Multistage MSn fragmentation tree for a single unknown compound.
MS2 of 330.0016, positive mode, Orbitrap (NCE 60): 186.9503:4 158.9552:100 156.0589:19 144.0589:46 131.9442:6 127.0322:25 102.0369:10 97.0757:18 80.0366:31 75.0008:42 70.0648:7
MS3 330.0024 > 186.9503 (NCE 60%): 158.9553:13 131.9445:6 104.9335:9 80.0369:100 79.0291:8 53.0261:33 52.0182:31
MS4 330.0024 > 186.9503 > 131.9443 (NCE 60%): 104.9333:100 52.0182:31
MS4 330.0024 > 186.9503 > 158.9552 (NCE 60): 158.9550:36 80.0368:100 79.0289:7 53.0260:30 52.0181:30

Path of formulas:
C10H13BrN5OS+ -(C5H9N3S)-> C5H4BrN2O+ -(C2HNO)-> C3H3BrN+
C10H13BrN5OS+ -(C5H9N3S)-> C5H4BrN2O+ -(CO)-> C4H4BrN2+
1. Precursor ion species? [M+H]+
2. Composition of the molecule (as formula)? C10H12BrN5OS
3. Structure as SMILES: CC(C)c1nnc(NC(=O)Cn2cc(Br)cn2)s1
